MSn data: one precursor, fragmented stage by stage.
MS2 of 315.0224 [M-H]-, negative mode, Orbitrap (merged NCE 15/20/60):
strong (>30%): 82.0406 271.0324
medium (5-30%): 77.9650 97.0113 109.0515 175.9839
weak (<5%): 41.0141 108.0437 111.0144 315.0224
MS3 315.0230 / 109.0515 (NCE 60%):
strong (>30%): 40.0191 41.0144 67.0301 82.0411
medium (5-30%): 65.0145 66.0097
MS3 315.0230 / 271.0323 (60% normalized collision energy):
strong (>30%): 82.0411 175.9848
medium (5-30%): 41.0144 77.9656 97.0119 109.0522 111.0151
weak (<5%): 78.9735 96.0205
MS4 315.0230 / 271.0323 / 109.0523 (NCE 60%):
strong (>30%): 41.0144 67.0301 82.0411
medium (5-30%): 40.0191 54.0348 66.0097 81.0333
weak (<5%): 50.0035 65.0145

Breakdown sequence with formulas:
C10H11N4O4S2-, minus C6H6O4S2 gives C4H5N4-
C10H11N4O4S2-, minus CO2 gives C9H11N4O2S2-, minus C5H6O2S2 gives C4H5N4-
1. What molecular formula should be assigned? C10H12N4O4S2
2. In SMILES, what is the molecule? Cc1cc(S(=O)(=O)NCCc2ncn[nH]2)sc1C(=O)O
